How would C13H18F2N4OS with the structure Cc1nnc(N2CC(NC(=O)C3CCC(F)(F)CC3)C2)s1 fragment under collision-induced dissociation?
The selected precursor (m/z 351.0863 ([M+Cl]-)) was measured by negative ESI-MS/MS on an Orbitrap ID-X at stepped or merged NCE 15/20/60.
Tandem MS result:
strong (>30%): 351.086
medium (5-30%): 295.105 [C13H16FN4OS-] 315.110 [C13H17F2N4OS-]
weak (<5%): 99.002
